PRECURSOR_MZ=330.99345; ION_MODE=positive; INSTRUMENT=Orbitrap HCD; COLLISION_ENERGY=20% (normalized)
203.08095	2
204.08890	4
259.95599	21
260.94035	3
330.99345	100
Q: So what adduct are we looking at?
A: [M+H]+
Q: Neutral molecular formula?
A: C11H11IN2O2
Q: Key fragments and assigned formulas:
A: 204.08890 C11H12N2O2+
Q: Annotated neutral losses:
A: I (an iodine radical) to 204.08890
Q: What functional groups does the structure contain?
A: methoxy, benzene ring
Q: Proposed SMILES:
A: CCc1nnc(-c2ccc(OC)c(I)c2)o1
